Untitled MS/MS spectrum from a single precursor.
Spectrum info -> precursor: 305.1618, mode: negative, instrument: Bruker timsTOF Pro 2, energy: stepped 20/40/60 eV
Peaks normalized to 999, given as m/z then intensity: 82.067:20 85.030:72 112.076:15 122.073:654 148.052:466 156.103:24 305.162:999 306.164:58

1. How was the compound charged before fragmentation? [M-H]-
2. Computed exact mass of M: 306.1692
3. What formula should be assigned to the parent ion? C15H21N4O3-
4. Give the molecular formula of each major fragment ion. 148.052 C7H6N3O-, 122.073 C6H8N3-, 85.030 C4H5O2-
5. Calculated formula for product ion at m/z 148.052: C7H6N3O-
6. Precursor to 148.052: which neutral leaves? C8H15NO2
7. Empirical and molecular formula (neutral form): C15H22N4O3
8. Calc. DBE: 7
9. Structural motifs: urea, morpholine
10. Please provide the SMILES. O=C(Nc1cc(C)c(C)nn1)N1CC(C)OC2(CCOC2)C1
